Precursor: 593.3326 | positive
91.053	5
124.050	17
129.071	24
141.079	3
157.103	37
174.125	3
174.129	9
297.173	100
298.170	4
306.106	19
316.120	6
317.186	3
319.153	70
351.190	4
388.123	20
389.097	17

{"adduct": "[2M+H]+", "formula": "C17H20N4O", "name": "N-(1-methyl-1H-pyrazol-4-yl)-1-phenyl-2-azaspiro[3.3]heptane-2-carboxamide", "smiles": "Cn1cc(NC(=O)N2CC3(CCC3)C2c2ccccc2)cn1", "instrument": "Bruker timsTOF Pro 2", "collision_energy": "40 eV", "ccs": "248.1"}
